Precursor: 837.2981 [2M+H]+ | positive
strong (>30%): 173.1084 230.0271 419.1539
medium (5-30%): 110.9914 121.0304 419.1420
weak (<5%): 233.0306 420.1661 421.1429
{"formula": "C23H22N4O2S", "smiles": "CC(C)C(NC(=O)c1ccc(NC(=O)c2cccs2)cc1)c1nc2ccccc2[nH]1", "name": "N-(4-{[1-(1H-1,3-benzodiazol-2-yl)-2-methylpropyl]carbamoyl}phenyl)thiophene-2-carboxamide", "instrument": "Bruker timsTOF Pro 2", "collision_energy": "60 eV", "ccs": "289.4"}
